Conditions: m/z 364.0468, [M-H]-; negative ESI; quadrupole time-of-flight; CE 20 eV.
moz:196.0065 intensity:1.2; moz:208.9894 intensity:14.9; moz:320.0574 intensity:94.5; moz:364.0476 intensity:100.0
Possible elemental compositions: C14H14F3NO5S (-1.1 ppm), C11H17FN5O2PS2 (-1.2 ppm), C9H18ClF2N5O2S2 (-4.9 ppm), C7H15Cl2F2N9S (+6.7 ppm), C14H9F2N5O5 (-8.5 ppm); 135 CHNOPSFCl formulas within 10 ppm. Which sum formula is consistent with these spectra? C14H14F3NO5S. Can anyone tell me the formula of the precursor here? C14H13F3NO5S-. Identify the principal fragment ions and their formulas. 320.0574 C13H13F3NO3S-. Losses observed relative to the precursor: CO2 (carbon dioxide) to 320.0574. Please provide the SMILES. O=C(O)C1CCCN(C(=O)c2ccc(S(=O)(=O)C(F)(F)F)cc2)C1.
